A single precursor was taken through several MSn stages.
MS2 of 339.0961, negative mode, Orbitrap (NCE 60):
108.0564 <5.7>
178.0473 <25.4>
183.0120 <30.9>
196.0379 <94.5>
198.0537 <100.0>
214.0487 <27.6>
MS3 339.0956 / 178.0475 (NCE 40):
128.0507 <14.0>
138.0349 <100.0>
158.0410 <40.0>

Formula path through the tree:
C16H14F3N2O3-, minus C6H8FNO3 gives C10H6F2N-
1. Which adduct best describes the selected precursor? [M-H]-
2. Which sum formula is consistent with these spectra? C16H15F3N2O3
3. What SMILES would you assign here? Cn1c(C(=O)N2CCC(C(=O)O)C2)cc2cc(C(F)(F)F)ccc21
